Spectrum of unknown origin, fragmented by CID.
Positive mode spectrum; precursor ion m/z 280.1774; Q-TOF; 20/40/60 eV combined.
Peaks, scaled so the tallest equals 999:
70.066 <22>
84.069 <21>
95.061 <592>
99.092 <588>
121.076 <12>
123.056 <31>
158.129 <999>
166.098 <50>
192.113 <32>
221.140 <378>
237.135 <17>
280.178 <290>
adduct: [M+H]+
formula: C13H21N5O2
smiles: c1c(CC(=O)N2CCN(CC(=O)NC)CC2)cnn1C
